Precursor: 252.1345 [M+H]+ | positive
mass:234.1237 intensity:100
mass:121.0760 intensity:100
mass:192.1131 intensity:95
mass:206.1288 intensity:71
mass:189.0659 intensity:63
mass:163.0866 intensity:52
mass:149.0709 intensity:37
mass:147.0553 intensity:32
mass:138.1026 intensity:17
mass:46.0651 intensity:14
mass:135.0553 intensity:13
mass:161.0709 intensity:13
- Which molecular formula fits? C12H17N3O3
- What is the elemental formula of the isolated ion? C12H18N3O3+
- Enter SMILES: CCN1C(=O)CCC(C(=O)O)C1c1cnn(C)c1
- Which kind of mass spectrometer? Orbitrap ID-X
- Which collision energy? 30% (normalized)
